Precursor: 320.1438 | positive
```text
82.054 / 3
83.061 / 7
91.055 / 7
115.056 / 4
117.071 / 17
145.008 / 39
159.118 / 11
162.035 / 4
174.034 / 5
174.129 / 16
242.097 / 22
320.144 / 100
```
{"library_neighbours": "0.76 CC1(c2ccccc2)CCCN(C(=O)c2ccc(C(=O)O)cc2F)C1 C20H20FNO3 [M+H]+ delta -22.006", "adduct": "[M+H]+", "neutral_mass": "319.1354", "formula": "C16H21N3O2S", "precursor_ion": "C16H22N3O2S+", "fragments": "242.097 C10H16N3O2S+, 174.129 C12H16N+, 159.118 C12H15+, 145.008 C4H5N2O2S+, 117.071 C9H9+, 115.056 C9H7+, 91.055 C7H7+, 83.061 C4H7N2+", "smiles": "Cn1cc(S(=O)(=O)N2CC(C)(C)CC2c2ccccc2)cn1", "instrument": "Bruker timsTOF Pro 2", "collision_energy": "stepped 20/40/60 eV", "ccs": "254.0"}
